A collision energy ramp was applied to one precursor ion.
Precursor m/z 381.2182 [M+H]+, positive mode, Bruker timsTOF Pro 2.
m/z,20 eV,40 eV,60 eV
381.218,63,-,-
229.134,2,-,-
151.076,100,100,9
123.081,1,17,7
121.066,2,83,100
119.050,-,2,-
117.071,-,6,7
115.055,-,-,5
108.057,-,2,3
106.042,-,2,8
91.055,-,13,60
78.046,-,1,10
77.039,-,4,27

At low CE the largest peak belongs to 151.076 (C9H11O2+); by high CE, 121.066 (C8H9O+) is largest.
Chemical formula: C23H28N2O3
SMILES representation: c1cc(OC)cc(CN2CCN(C(=O)C3(c4ccccc4)CC3)CC2)c1OC
